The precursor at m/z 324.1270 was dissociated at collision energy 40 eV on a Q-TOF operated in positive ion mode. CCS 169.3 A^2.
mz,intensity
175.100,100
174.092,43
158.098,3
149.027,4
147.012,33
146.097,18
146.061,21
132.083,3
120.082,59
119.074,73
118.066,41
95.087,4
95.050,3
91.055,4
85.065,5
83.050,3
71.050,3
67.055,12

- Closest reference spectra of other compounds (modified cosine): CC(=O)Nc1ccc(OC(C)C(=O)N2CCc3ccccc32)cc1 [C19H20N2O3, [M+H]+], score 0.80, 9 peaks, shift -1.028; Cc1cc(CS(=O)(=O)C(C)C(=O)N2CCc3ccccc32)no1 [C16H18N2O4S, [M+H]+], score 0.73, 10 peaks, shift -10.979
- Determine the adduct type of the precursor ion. [M+H]+
- Enter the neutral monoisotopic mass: 323.1191
- Candidate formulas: C16H21NO4S (+1.8 ppm), C8H21Cl2F2N7 (-2.0 ppm), C8H17F4N5O4 (-6.0 ppm), C9H18FN7O3S (+6.6 ppm); 44 CHNOPSFCl formulas within 10 ppm
- Formula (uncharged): C16H21NO4S
- What's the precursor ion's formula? C16H22NO4S+
- Precursor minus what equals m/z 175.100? C5H9O3S
- Telltale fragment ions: 91.055 = benzyl/tropylium
- Compound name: 1-(2,3-dihydro-1H-indol-1-yl)-2-[(oxolan-2-yl)methanesulfonyl]propan-1-one
- Structural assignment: CC(C(=O)N1CCc2ccccc21)S(=O)(=O)CC1CCCO1
